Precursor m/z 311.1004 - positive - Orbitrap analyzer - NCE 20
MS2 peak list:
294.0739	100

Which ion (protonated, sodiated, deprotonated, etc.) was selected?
[M+H]+
Neutral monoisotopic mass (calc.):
310.0929
Peak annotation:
294.0739 C15H11F3NO2+
Give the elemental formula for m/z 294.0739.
C15H11F3NO2+
Best-fit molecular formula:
C15H13F3N2O2
What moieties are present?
amide; methoxy; aniline nitrogen; benzene ring; trifluoromethyl
Compound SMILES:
COc1ccc(Nc2cccc(C(F)(F)F)c2)c(C(N)=O)c1
What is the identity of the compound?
5-methoxy-2-[3-(trifluoromethyl)anilino]benzamide
